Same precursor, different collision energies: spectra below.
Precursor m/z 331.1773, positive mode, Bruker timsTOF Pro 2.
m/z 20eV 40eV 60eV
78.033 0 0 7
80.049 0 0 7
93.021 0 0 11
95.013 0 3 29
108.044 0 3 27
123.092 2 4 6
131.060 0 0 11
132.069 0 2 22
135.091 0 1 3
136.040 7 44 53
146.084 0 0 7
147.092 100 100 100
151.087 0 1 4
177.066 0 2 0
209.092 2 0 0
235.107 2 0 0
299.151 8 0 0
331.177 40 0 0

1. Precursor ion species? [M+H]+
2. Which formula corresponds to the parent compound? C17H22N4O3
3. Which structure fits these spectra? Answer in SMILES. COc1ccc(C(=O)N2CC(OC)CC2c2nc(C)c(C)[nH]2)cn1
